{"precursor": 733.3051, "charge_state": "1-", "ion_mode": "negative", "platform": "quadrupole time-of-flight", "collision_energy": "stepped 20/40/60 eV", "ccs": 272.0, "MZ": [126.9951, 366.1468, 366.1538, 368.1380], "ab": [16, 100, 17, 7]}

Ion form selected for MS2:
[2M-H]-
What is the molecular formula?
C19H26ClNO4
Peak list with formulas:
366.1468 C19H25ClNO4-, 126.9951 C6H4ClO-
Connectivity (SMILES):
CC1CN(CCOc2ccc(C(=O)O)cc2Cl)CC2(CCCCC2)O1
Title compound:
3-chloro-4-(2-{2-methyl-1-oxa-4-azaspiro[5.5]undecan-4-yl}ethoxy)benzoic acid
